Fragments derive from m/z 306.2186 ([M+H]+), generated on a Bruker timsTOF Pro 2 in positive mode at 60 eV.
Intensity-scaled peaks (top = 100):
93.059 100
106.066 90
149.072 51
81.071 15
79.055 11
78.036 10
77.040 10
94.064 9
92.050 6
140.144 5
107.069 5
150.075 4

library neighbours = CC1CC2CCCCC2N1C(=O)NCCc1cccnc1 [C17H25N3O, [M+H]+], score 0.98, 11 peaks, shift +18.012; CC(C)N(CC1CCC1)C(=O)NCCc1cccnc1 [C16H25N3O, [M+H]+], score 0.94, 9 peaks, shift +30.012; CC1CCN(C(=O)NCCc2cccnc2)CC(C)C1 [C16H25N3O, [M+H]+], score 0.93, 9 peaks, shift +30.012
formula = C17H27N3O2
fragments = 149.072 C8H9N2O+; 106.066 C7H8N+; 93.059 C6H7N+; 81.071 C6H9+; 79.055 C6H7+
smiles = CC(C)CC1(CO)CCCN1C(=O)NCCc1cccnc1
